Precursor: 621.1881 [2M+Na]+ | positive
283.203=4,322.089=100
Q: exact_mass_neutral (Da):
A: 299.0991
Q: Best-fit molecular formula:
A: C14H18FNO3S
Q: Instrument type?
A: Bruker timsTOF Pro 2
Q: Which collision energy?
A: 20/40/60 eV combined
Q: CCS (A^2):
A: 239.5
